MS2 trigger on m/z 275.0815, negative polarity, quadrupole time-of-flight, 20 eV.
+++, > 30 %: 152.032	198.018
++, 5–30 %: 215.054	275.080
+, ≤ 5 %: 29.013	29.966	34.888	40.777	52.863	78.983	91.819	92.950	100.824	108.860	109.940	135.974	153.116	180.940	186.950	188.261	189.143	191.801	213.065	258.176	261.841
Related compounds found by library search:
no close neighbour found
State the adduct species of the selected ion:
[M-H]-
Formula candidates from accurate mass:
C12H12F4N2O (+0.7 ppm), C9H16N4O4S (-1.6 ppm), C14H16ClF3 (-1.8 ppm), C9H13FN4O5 (+6.4 ppm); 32 CHNOPSFCl formulas within 10 ppm
Which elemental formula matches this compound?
C12H12F4N2O
Calculate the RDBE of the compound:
6
What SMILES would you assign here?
C=CCNC(=O)NC(c1ccc(F)cc1)C(F)(F)F
Identified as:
3-(prop-2-en-1-yl)-1-[2,2,2-trifluoro-1-(4-fluorophenyl)ethyl]urea
